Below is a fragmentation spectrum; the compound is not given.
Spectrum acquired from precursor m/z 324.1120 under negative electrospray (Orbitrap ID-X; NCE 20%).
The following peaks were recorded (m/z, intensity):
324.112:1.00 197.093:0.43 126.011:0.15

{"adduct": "[M-H]-", "neutral_mass": "325.1193", "precursor_ion": "C15H19ClN3O3-", "fragments": "197.093 C9H13N2O3-; 126.011 C6H5ClN-", "formula": "C15H20ClN3O3", "rdbe": "7", "groups": "amide, alcohol, tertiary amine, benzene ring, piperidine, aryl chloride", "smiles": "CC(C(=O)Nc1ccccc1Cl)N1CCC(O)(C(N)=O)CC1"}
